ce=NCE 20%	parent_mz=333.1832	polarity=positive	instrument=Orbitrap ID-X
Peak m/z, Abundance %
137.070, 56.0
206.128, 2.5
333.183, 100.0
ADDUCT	[M+H]+
NEUTRAL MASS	332.1761
FORMULA	C16H21FN6O
SMILES	c1(C)ncnc(N2CCN(C(=O)c3c(C)nn(C)c3C)CC2)c1F
NAME	5-fluoro-4-methyl-6-[4-(1,3,5-trimethyl-1H-pyrazole-4-carbonyl)piperazin-1-yl]pyrimidine
